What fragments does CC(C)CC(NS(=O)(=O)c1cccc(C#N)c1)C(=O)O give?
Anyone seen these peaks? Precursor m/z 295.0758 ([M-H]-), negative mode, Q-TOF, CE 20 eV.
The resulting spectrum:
major [>30%]: 165.9968 [C7H4NO2S-] 181.0080 [C7H5N2O2S-] 295.0759 [C13H15N2O4S-]
moderate [5-30%]: 102.0345 [C7H4N-]
